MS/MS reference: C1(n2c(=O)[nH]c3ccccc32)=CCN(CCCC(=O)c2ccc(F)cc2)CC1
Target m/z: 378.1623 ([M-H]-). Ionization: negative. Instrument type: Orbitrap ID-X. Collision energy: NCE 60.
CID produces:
131.061/13%
133.040/56%
143.061/100%
185.071/30%
